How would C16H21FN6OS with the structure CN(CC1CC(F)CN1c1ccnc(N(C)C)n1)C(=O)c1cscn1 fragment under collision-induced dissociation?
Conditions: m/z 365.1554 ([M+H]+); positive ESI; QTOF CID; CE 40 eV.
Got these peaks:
mz:111.986, y:21, ann:C4H2NOS+
mz:122.072, y:10
mz:125.018, y:5
mz:151.099, y:8
mz:162.092, y:3
mz:177.115, y:4
mz:189.114, y:4
mz:190.122, y:3
mz:203.130, y:78
mz:207.059, y:4, ann:C10H11N2OS+
mz:223.136, y:100, ann:C11H16FN4+
mz:365.156, y:17, ann:C16H22FN6OS+
CCS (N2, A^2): 186.3
